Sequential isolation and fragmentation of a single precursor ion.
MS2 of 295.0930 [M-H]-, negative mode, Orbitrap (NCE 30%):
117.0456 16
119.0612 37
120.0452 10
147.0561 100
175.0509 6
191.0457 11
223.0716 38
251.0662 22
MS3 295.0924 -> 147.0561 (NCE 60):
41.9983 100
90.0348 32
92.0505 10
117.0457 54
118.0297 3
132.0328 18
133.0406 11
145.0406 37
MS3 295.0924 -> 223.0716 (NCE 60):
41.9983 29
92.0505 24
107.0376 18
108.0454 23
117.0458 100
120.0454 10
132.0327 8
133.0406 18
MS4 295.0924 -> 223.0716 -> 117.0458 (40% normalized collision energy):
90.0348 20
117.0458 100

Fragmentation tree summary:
C13H15N2O6- -(C5H8O5)-> C8H7N2O-
C13H15N2O6- -(C3H4O2)-> C10H11N2O4- -(C3H6O4)-> C7H5N2-
1. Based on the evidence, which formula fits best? C13H16N2O6
2. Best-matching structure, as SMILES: COC(=O)C(NC(=O)c1cccc(NC=O)c1O)C(C)O
3. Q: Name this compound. N--Formylantimycic acid methyl ester
